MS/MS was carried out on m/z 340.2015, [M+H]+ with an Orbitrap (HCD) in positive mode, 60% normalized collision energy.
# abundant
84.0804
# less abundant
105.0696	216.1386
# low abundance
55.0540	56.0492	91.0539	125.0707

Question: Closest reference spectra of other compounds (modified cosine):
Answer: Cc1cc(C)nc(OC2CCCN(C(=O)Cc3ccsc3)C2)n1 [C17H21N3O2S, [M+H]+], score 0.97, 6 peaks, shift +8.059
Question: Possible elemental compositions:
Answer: C10H23F2N9O2 (-0.2 ppm), C15H26ClN7 (+1.2 ppm), C20H25N3O2 (-1.3 ppm), C13H22FN9O (+3.2 ppm), C13H25N9S (-3.4 ppm); 14 CHNOPSFCl formulas within 5 ppm
Question: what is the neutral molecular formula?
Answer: C20H25N3O2
Question: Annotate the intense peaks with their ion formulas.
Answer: 216.1386 C14H18NO+; 125.0707 C6H9N2O+; 105.0696 C8H9+; 84.0804 C5H10N+; 56.0492 C3H6N+
Question: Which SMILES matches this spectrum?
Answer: c1(C)cc(C)nc(OC2CCCN(C(=O)CCc3ccccc3)C2)n1
